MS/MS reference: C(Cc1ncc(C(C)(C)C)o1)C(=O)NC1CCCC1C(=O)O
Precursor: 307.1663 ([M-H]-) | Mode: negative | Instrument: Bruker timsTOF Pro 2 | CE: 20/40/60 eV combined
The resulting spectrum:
mz | Abund | Annotation
----- | ----- | -----
100.0774 | 47 | C5H10NO-
128.0718 | 473 | C6H10NO2-
134.0976 | 52 | C9H12N-
138.0434 | 82 | C6H6N2O2-
152.1078 | 108 | C9H14NO-
195.1144 | 313 | C10H15N2O2-
307.1674 | 999 | C16H23N2O4-
Collision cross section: 178.0
